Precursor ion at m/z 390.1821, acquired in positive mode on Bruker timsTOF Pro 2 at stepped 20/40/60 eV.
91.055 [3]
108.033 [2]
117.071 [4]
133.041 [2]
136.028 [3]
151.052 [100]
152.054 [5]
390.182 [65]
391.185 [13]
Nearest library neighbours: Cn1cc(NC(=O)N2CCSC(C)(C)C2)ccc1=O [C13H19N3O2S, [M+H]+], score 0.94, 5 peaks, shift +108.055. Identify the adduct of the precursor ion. [M+H]+. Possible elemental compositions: C23H23N3O3 (+2.3 ppm), C19H29ClFNO4 (-5.4 ppm), C16H28FN5OS2 (+7.4 ppm), C15H24FN5O6 (+9.7 ppm); 91 CHNOPSFCl formulas within 10 ppm. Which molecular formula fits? C23H23N3O3. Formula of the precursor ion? C23H24N3O3+. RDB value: 14. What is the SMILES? O=C(Nc1ccc(=O)n(C)c1)C(=O)NC(CCc1ccccc1)c1ccccc1.
